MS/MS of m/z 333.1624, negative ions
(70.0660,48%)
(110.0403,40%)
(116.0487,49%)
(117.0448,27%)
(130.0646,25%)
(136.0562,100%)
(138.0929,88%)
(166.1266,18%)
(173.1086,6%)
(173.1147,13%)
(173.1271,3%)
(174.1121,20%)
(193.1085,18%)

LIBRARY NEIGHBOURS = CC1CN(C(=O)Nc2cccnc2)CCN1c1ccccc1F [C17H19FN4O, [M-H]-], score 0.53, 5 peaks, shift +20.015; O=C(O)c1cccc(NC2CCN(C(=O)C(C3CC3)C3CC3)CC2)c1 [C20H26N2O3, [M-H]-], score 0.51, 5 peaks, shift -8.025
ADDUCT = [M-H]-
CANDIDATE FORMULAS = C10H25ClF2N6O2 (+0.4 ppm), C18H23FN2O3 (+1.2 ppm), C18H26N2O2S (-5.5 ppm); 38 CHNOPSFCl formulas within 10 ppm
FORMULA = C18H23FN2O3
FRAGMENTS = 138.0929 C8H12NO-; 136.0562 C8H7FN-; 116.0487 C8H6N-; 110.0403 C6H5FN-; 70.0660 C4H8N-
RDBE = 8
NAME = 1-[4-(2-fluorophenyl)-1,4-diazepane-1-carbonyl]cyclopentane-1-carboxylic acid
SMILES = OC(=O)C1(C(=O)N2CCCN(c3ccccc3F)CC2)CCCC1
INSTRUMENT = Bruker timsTOF Pro 2
COLLISION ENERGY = 40 eV
CCS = 257.3
